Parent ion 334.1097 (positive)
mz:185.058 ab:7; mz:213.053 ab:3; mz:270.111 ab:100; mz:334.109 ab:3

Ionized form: [M+H]+
State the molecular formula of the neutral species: C15H18F3NO2S
What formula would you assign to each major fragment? 270.111 C14H15F3NO+; 185.058 C10H8F3+
Unsaturation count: 6
Candidate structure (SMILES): CC(CNC(=O)C1(c2cccc(C(F)(F)F)c2)CC1)S(C)=O
Instrument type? Bruker timsTOF Pro 2
Collision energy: 20 eV
